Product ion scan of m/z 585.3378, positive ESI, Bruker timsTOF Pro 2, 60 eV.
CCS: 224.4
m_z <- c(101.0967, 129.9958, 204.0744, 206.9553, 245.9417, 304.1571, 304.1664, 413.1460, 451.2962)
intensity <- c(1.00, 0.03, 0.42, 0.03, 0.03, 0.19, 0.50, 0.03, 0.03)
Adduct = [2M+Na]+
Formula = C14H23N3O3
Precursor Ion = C28H46N6NaO6+
Fragments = 204.0744 C8H11N3NaO2+, 101.0967 C6H13O+
Groups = amide; methoxy; pyrrolidine
Smiles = C1CC(c2nc(C(CC)(CC)OC)no2)CN1C(C)=O
